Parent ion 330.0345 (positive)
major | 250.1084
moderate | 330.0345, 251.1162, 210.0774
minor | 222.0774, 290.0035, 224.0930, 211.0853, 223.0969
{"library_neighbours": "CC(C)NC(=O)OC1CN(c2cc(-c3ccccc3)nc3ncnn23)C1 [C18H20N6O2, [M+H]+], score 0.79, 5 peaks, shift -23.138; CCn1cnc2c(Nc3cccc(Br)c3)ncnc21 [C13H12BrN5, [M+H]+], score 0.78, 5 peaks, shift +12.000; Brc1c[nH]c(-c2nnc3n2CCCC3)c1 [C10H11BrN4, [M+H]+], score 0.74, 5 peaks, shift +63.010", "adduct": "[M+H]+", "neutral_mass": "329.0276", "formula": "C14H12BrN5", "precursor_ion": "C14H13BrN5+", "fragments": "251.1162 C14H13N5+, 250.1084 C14H12N5+, 222.0774 C12H8N5+, 210.0774 C11H8N5+", "smiles": "Brc1ccccc1Nc1ncnc2c1ncn2C1CC1", "name": "N-(2-bromophenyl)-9-cyclopropyl-9H-purin-6-amine", "instrument": "Orbitrap ID-X", "collision_energy": "NCE 45"}
